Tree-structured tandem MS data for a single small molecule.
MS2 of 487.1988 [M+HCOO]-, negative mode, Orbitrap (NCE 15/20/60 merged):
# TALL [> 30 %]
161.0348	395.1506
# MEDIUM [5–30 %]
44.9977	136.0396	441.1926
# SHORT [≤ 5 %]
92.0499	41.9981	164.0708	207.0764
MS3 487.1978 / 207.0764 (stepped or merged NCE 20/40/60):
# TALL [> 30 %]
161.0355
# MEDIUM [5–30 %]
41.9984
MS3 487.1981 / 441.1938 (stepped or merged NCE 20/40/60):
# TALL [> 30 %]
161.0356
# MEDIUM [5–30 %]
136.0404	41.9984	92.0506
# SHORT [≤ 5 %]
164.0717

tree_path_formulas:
C27H27N4O5-, minus C17H16N2O2 gives C10H11N2O3-
C27H27N4O5-, minus CH2O2 gives C26H25N4O3-
Q: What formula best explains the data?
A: C26H26N4O3
Q: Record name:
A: ETHYL 2-({[2-(1-METHYL-1H-INDOL-3-YL)-2-(PYRIDIN-3-YL)ETHYL]CARBAMOYL}AMINO)BENZOATE
Q: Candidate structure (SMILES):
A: CCOC(=O)c1ccccc1NC(=O)NCC(c1cccnc1)c1cn(C)c2ccccc12
